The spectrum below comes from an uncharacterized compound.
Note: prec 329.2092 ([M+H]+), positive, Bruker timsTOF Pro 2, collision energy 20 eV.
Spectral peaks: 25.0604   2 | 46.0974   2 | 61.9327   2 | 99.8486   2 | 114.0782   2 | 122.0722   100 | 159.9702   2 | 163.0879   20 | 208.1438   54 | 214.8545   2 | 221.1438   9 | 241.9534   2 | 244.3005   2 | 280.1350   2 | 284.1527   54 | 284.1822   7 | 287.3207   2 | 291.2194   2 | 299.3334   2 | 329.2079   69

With [M+H]+ as the ion type, we get M = 329.2092 - 1.0073 = 328.2019.
10 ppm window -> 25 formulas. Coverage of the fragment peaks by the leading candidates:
C14H25FN6O2 -1.2 ppm, 91%
C17H24N6O +2.3 ppm, 88%
C15H29N4O2P -2.7 ppm, 91%
C14H28N6OS -7.9 ppm, 91%
Fragment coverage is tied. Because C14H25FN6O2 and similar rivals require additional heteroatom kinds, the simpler C17H24N6O is chosen (+2.3 ppm; RDBE 9).
Observed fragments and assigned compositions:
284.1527 C15H18N5O+, loss of dimethylamine or ethylamine (C2H7N)
163.0879 C9H11N2O+, loss of C8H14N4
122.0722 C6H8N3+, loss of C11H17N3O
Candidate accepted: c1(C)nccc(NCC2CCC(=O)N(CC)C2c2cnn(C)c2)n1, C17H24N6O.
